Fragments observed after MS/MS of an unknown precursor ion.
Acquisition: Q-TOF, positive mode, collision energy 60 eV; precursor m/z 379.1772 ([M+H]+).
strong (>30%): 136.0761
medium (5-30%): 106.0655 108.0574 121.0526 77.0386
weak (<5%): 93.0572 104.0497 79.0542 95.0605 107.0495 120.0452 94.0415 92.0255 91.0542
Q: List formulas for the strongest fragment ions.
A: 136.0761 C8H10NO+, 108.0574 C5H6N3+, 106.0655 C7H8N+, 104.0497 C7H6N+, 93.0572 C6H7N+, 79.0542 C6H7+, 77.0386 C6H5+
Q: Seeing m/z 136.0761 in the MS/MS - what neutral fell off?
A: C13H13N3O2
Q: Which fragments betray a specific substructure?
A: 77.0386 = phenyl
Q: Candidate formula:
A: C21H22N4O3
Q: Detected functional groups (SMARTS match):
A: amide, methoxy, aniline nitrogen, benzene ring
Q: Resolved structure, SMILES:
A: COc1cccc(NC(=O)CN(Cc2nc(C3CC3)no2)c2ccccc2)c1
Q: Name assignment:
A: 2-{[(3-cyclopropyl-1,2,4-oxadiazol-5-yl)methyl](phenyl)amino}-N-(3-methoxyphenyl)acetamide
